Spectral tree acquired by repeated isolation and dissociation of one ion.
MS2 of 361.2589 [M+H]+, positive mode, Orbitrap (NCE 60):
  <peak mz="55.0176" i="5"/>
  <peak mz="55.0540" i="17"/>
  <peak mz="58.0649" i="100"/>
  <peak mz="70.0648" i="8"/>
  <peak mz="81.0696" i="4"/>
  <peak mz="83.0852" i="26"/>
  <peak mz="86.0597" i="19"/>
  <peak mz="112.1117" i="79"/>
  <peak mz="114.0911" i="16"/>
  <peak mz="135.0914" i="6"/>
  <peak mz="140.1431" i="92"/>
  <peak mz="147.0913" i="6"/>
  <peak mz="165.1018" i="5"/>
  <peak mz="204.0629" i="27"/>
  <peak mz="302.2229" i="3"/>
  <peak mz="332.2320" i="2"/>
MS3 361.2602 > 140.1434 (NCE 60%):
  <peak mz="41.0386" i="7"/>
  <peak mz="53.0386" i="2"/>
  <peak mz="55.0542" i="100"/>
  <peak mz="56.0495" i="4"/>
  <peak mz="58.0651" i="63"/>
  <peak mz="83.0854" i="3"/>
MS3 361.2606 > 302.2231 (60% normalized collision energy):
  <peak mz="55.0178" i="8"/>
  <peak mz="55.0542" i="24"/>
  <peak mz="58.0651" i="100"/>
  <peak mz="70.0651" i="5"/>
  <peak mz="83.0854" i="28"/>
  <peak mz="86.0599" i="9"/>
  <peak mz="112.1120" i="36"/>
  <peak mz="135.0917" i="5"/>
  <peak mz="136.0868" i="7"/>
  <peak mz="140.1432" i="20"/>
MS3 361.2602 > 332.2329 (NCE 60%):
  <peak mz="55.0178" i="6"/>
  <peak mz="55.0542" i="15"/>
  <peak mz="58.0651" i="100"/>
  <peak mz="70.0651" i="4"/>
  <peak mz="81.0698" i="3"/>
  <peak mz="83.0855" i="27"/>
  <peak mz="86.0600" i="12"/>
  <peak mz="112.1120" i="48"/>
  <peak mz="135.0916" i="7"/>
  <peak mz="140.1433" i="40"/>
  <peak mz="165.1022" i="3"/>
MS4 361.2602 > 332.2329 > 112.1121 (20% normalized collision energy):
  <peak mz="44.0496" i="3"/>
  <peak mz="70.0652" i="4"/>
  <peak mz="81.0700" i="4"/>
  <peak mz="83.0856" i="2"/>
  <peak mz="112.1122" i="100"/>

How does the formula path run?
C20H33N4O2+ -(C11H15N3O2)-> C9H18N+
C20H33N4O2+ -(C2H5NO)-> C18H28N3O+
C20H33N4O2+ -(CH3N)-> C19H30N3O2+ -(C12H16N2O2)-> C7H14N+
{"formula": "C20H32N4O2", "smiles": "C12(CCOCC1)NCCc1c2ncn1C(C)C(=O)N(C)C1CCCCC1"}
